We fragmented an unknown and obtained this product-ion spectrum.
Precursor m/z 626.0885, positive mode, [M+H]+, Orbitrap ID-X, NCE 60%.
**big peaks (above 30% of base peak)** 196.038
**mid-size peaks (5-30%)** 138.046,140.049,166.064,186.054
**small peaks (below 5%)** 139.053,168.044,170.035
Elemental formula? C26H17ClF9N3O3. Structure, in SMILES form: O=C(CNC(=O)c1ccc(C2=NOC(c3cc(Cl)cc(C(F)(F)F)c3)(C(F)(F)F)C2)c2ccccc12)NCC(F)(F)F. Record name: Afoxolaner.
